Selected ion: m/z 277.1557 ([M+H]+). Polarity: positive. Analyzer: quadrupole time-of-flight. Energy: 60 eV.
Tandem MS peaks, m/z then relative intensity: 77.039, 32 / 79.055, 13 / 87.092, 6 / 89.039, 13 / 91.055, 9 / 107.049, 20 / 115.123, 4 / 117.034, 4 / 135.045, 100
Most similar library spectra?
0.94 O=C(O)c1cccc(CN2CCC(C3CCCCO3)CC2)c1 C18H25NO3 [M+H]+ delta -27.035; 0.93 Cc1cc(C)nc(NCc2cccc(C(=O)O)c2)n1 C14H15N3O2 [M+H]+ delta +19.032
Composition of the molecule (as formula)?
C15H20N2O3
What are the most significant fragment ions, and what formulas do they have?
135.045 C8H7O2+, 107.049 C7H7O+, 89.039 C7H5+, 79.055 C6H7+, 77.039 C6H5+
Assign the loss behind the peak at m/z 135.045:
C7H14N2O
2D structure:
C1CCN(C(=O)Cc2cccc(C(=O)O)c2)CCN1C
